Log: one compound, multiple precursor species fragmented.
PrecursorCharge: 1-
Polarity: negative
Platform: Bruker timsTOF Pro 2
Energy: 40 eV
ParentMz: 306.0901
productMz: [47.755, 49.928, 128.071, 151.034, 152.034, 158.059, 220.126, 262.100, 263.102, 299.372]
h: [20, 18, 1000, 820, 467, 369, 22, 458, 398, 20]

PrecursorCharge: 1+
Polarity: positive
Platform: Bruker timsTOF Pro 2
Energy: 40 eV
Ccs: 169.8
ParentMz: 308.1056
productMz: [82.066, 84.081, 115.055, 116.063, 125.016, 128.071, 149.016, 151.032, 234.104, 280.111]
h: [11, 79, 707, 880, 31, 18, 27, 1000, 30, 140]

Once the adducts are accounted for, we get 307.0974 from 306.0901 as [M-H]-; 307.0983 from 308.1056 as [M+H]+.
Formula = C16H18ClNO3
Fragments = from the [M+H]+ precursor, 280.111 C15H19ClNO2+, 151.032 C9H8Cl+, 116.063 C9H8+, 115.055 C9H7+, 84.081 C5H10N+
Name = 1-[1-(3-chlorophenyl)cyclopropanecarbonyl]-3-methylpyrrolidine-3-carboxylic acid
Smiles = C(=O)(O)C1(C)CCN(C(=O)C2(c3cccc(Cl)c3)CC2)C1
